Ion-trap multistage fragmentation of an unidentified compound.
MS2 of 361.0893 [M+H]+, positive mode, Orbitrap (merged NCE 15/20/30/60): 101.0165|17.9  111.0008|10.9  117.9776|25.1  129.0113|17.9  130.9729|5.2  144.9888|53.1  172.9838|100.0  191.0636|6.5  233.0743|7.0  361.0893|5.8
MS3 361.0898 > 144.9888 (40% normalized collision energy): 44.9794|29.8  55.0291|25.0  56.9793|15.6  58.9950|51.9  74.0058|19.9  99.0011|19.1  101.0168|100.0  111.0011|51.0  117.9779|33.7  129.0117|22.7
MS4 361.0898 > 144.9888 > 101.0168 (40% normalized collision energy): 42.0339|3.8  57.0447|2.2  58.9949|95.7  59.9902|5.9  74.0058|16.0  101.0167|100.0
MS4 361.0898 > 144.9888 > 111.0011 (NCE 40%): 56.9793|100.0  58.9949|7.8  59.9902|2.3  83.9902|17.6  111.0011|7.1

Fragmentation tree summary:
C15H17N6OS2+ -(C11H12N4O)-> C4H5N2S2+ -(CS)-> C3H5N2S+
C15H17N6OS2+ -(C11H12N4O)-> C4H5N2S2+ -(H2S)-> C4H3N2S+
Candidate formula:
C15H16N6OS2
What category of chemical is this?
Tetrazoles
Elucidated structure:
Cc1cc(C)c(-n2nnnc2SCC(=O)Nc2nccs2)c(C)c1
